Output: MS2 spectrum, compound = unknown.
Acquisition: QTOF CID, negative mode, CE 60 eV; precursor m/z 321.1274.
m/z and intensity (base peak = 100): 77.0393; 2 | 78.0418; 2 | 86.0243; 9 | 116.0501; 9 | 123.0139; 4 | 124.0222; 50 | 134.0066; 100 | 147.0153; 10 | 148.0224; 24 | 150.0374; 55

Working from [M-H]-: M = 321.1274 + 1.0073 = 322.1347 Da.
Within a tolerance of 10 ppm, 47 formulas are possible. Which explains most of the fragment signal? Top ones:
C16H22N2O3S -1.4 ppm, 100%
C10H23N6O2PS +1.8 ppm, 100%
C9H19FN8O2S +3.4 ppm, 100%
C11H17F3N6O2 -5.7 ppm, 100%
Fragment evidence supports C16H22N2O3S and C11H17F3N6O2 equally; accepted formula C16H22N2O3S at -1.4 ppm with RDBE 7.
Explained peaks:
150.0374 C8H8NS-, loss of C8H13NO3
148.0224 C8H6NS-, loss of C8H15NO3
147.0153 C8H5NS-, loss of C8H16NO3
134.0066 C7H4NS-, loss of C9H17NO3
124.0222 C6H6NS-, loss of C10H15NO3
116.0501 C8H6N-, loss of C8H15NO3S
86.0243 C3H4NO2-, loss of C13H17NOS
Observed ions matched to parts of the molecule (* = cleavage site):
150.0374 *N1CCSc2ccccc21
148.0224 *N1CCSc2ccccc21
86.0243 *CN(*)CC(=O)O
Solution: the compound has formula C16H22N2O3S and SMILES CCC(C)N(CC(=O)O)CC(=O)N1CCSc2ccccc21.
